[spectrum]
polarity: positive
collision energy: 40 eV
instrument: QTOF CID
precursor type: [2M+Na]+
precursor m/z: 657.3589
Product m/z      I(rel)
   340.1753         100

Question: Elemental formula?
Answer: C16H23N5O2
